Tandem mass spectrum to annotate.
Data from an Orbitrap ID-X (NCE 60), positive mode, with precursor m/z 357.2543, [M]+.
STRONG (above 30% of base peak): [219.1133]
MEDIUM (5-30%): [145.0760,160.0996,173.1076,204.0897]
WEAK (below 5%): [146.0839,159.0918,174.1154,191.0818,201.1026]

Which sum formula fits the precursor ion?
C22H33N2O2+
MolecularFormula:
C22H33N2O2+
Please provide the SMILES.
c1ccc2c(c1)[n+](C)c(CC)n2CC(=O)OC1CC(C)CCC1C(C)C
